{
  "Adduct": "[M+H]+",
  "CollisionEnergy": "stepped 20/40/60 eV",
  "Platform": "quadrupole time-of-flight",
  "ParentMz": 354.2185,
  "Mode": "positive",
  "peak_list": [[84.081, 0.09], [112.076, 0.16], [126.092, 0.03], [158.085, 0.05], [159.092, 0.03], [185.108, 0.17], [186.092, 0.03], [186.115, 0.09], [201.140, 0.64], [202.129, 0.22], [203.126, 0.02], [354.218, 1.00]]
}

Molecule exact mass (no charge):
353.2103
Which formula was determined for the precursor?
C21H28N3O2+
Formula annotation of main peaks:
201.140 C13H17N2+, 185.108 C12H13N2+, 112.076 C6H10NO+
m/z 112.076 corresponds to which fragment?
C6H10NO+
The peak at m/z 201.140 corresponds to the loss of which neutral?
C8H11NO2
List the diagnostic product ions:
84.081 = tetrahydropyridinium (piperidine type)
From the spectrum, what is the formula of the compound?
C21H27N3O2
Unsaturation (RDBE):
10
Structural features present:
amide, benzene ring, pyridine, piperidine
SMILES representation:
CC(=O)N1CCCC(C(=O)Nc2c(C(C)C)c(C)nc3ccccc23)C1
